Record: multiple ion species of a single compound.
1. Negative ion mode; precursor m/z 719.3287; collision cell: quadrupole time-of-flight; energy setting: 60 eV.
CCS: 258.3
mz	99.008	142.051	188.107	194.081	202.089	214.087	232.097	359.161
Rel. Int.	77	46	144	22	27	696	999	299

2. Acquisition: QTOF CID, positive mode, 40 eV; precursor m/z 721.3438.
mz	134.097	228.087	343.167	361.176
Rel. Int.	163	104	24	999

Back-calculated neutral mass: 360.1680 from 719.3287 as [2M-H]-, 360.1683 from 721.3438 as [2M+H]+.
Formula	C19H24N2O5
Fragments	from the [2M-H]- precursor, 359.161 C19H23N2O5-, 214.087 C13H12NO2-, 188.107 C12H14NO-, 142.051 C6H8NO3-, 99.008 C4H3O3-
Smiles	CCc1ccccc1N1CC(C(=O)N2CCOC(CC(=O)O)C2)CC1=O
